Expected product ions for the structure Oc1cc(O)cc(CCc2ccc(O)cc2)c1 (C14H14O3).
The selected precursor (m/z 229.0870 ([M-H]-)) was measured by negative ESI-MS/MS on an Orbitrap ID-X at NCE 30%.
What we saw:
strong (>30%): 123.0444
medium (5-30%): 81.0339 229.0858
weak (<5%): 93.0341 109.0290
